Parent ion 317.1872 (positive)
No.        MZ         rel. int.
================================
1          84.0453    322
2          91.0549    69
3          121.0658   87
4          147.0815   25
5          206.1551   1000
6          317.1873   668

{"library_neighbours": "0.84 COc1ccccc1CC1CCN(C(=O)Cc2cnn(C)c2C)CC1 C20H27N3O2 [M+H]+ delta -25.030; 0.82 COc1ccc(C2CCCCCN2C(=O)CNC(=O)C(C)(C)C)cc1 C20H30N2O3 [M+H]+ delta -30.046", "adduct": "[M+H]+", "formula": "C18H24N2O3", "smiles": "COc1ccccc1CC1CCN(C(=O)C2CCC(=O)N2)CC1", "instrument": "Bruker timsTOF Pro 2", "collision_energy": "stepped 20/40/60 eV"}
